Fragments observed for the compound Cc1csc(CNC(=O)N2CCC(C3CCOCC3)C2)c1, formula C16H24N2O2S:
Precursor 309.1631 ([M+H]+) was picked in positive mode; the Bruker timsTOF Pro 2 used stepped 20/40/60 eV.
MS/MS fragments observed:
```text
• 77.0391 — 3;
• 93.0704 — 4;
• 95.0860 — 4;
• 111.0267 — 34;
• 152.1074 — 3;
• 182.1186 — 100;
• 211.1446 — 8
```
Ion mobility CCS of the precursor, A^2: 180.2
